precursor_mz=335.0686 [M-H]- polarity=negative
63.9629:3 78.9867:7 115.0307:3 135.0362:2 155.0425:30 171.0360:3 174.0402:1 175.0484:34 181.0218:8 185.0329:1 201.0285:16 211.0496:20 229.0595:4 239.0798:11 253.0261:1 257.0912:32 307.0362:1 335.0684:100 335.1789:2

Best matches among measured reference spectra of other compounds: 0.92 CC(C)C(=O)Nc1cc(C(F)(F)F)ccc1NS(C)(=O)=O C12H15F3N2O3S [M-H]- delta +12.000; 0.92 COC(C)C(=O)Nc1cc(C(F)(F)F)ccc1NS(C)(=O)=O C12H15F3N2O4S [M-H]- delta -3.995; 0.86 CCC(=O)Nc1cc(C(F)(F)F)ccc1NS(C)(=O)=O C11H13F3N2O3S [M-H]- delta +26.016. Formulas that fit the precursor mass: C13H15F3N2O3S (+1.0 ppm), C24H10F2 (+2.4 ppm), C10H23Cl2N2O4P (-4.1 ppm), C11H12F4N6S (-6.4 ppm), C11H17FN4O3S2 (+9.7 ppm); 105 CHNOPSFCl formulas within 10 ppm. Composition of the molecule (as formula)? C13H15F3N2O3S. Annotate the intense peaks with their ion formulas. 257.0912 C12H12F3N2O-, 211.0496 C10H6F3N2-, 201.0285 C8H4F3N2O-, 175.0484 C7H6F3N2-, 155.0425 C7H5F2N2-. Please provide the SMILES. CS(=O)(=O)Nc1ccc(C(F)(F)F)cc1NC(=O)C1CCC1. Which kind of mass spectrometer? Bruker timsTOF Pro 2. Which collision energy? 20/40/60 eV combined. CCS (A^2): 174.4.
